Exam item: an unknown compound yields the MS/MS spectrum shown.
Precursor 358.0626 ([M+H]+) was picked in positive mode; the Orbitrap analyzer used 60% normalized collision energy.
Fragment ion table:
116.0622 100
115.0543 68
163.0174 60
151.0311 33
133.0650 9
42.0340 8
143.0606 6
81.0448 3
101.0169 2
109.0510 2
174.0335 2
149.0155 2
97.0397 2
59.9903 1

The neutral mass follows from [M+H]+ as 358.0626 - 1.0073 = 357.0553 Da.
Within 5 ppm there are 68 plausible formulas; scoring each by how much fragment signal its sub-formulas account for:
C12H10ClF2N7O2 +0.2 ppm, 99%
C11H10F2N7O3P +0.7 ppm, 99%
C14H16ClN3O4S +0.9 ppm, 99%
C13H16N3O5PS +1.4 ppm, 99%
Fragment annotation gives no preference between C14H16ClN3O4S and C12H10ClF2N7O2; C14H16ClN3O4S is the formula (+0.9 ppm, RDBE 8).
Fragments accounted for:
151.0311 C9H8Cl+, loss of C5H9N3O4S
133.0650 C9H9O+, loss of C5H8ClN3O3S
116.0622 C9H8+, loss of C5H9ClN3O4S
115.0543 C9H7+, loss of C5H10ClN3O4S
81.0448 C4H5N2+, loss of C10H12ClNO4S
42.0340 C2H4N+, loss of C12H13ClN2O4S
Proposed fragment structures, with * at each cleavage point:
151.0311 *CC(*)Cc1ccccc1Cl
81.0448 *c1cn(C)cn1
The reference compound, Cn1cnc(S(=O)(=O)NCC(Cc2ccccc2Cl)C(=O)O)c1, has the formula C14H16ClN3O4S.
